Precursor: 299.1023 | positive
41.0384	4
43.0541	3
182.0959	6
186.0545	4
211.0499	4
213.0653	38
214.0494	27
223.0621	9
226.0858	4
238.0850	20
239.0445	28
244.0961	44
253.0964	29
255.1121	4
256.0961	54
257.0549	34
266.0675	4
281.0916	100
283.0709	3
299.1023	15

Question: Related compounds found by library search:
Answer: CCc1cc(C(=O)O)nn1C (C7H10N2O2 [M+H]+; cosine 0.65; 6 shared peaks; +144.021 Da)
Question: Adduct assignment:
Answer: [M+H]+
Question: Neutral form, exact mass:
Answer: 298.0954
Question: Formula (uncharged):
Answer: C16H14N2O4
Question: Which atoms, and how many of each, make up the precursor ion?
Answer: C16H15N2O4+
Question: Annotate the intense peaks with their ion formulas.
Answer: 281.0916 C16H13N2O3+; 257.0549 C13H9N2O4+; 256.0961 C15H14NO3+; 253.0964 C15H13N2O2+; 239.0445 C13H7N2O3+; 238.0850 C15H12NO2+; 214.0494 C12H8NO3+; 213.0653 C12H9N2O2+
Question: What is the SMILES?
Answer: CC(C)c1ccc2oc3nc(N)c(C(=O)O)cc3c(=O)c2c1
Question: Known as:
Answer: amlexanox
Question: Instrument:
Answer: Orbitrap ID-X
Question: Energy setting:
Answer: 45% (normalized)
